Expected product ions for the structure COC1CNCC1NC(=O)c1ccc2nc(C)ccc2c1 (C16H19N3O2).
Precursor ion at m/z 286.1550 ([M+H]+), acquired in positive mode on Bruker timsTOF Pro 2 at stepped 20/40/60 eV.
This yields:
strong, >30%: 115.0548	142.0658	170.0610	286.1550 | medium, 5-30%: 68.0502	144.0812	187.0870	254.1293 | weak, <5%: 89.0388	100.0755	140.0502	141.0576
CCS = 174.3
